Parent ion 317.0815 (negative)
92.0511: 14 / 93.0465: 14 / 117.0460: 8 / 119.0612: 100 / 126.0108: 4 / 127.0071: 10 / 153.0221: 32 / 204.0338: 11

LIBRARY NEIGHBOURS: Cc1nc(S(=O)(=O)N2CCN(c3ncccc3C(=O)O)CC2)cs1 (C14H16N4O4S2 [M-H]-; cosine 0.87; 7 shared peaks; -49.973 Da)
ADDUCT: [M-H]-
NEUTRAL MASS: 318.0884
CANDIDATE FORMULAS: C18H16F2OS (-0.7 ppm), C15H15ClN4O2 (+1.3 ppm), C11H20ClFO7 (+1.9 ppm), C21H12F2O (+9.9 ppm); 77 CHNOPSFCl formulas within 10 ppm
FORMULA: C15H15ClN4O2
FRAGMENTS: 153.0221 C7H6ClN2-; 119.0612 C7H7N2-; 93.0465 C5H5N2-
RDBE: 10
GROUPS: carboxylic acid, pyridine, piperazine, aryl chloride
SMILES: O=C(O)c1cccc(N2CCN(c3ccc(Cl)cn3)CC2)n1
INSTRUMENT: Bruker timsTOF Pro 2
COLLISION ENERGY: 40 eV
CCS: 181.9
